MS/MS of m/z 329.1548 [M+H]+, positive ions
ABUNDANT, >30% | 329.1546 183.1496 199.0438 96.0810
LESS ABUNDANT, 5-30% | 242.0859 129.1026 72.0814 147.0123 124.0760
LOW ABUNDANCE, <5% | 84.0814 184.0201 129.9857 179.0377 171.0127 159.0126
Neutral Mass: 328.1466
Candidate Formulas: C10H19F3N6O3 (+1.4 ppm), C15H22ClFN4O (+2.8 ppm), C15H24N2O4S (+5.6 ppm), C18H20F4O (+7.6 ppm); 48 CHNOPSFCl formulas within 10 ppm
Formula: C15H22ClFN4O
Fragments: 242.0859 C11H14ClFN3+, 199.0438 C9H9ClFN2+, 183.1496 C10H19N2O+, 129.1026 C6H13N2O+, 96.0810 C6H10N+
Diagnostic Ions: 84.0814 = tetrahydropyridinium (piperidine type)
Smiles: CCCNC(=O)CN1CCC(Nc2ncc(Cl)cc2F)CC1
Name: 2-{4-[(5-chloro-3-fluoropyridin-2-yl)amino]piperidin-1-yl}-N-propylacetamide
Instrument: Bruker timsTOF Pro 2
Collision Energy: 20/40/60 eV combined
